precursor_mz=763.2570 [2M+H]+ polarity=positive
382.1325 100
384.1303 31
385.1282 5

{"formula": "C21H20ClN3O2", "instrument": "Bruker timsTOF Pro 2", "collision_energy": "40 eV", "ccs": "285.2"}
